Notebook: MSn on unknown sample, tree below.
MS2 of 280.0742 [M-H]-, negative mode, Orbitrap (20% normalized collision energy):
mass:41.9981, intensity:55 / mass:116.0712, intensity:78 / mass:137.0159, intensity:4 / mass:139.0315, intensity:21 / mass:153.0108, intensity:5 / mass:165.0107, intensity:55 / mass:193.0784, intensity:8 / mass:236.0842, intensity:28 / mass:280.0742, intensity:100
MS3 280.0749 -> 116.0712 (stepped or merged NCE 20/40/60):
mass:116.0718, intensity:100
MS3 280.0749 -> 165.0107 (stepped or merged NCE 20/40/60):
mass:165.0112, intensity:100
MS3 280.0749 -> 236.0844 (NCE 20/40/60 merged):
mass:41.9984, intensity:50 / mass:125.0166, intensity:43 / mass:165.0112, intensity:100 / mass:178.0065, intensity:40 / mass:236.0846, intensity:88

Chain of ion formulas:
C14H15ClNO3- -(C9H5ClO)-> C5H10NO2-
C14H15ClNO3- -(C5H9NO2)-> C9H6ClO-
C14H15ClNO3- -(CO2)-> C13H15ClNO-
{"formula": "C14H16ClNO3", "smiles": "CC(C)C(NC(=O)C1Cc2ccc(Cl)cc21)C(=O)O"}
